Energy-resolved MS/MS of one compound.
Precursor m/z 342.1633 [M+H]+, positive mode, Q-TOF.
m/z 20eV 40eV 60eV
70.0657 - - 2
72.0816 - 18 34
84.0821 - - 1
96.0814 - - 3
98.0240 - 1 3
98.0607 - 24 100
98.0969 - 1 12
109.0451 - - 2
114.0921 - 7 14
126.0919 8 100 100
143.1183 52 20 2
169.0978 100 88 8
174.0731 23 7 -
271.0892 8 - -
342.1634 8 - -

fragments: 174.0731 C8H10F2NO+, 143.1183 C7H15N2O+, 126.0919 C7H12NO+, 114.0921 C6H12NO+, 98.0969 C6H12N+, 98.0607 C5H8NO+, 72.0816 C4H10N+
formula: C16H21F2N3O3
smiles: O=C(NCCOc1ccc(F)cc1F)NCCC(=O)N1CCCC1
